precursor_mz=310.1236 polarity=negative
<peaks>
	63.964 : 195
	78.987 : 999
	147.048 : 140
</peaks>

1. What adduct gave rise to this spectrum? [M-H]-
2. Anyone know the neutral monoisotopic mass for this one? 311.1304
3. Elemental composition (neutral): C14H21N3O3S
4. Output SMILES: O=C(CS(=O)(=O)C1CCCC1)NC1CCc2nccn2C1
5. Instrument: Bruker timsTOF Pro 2
6. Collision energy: 40 eV
7. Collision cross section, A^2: 174.1
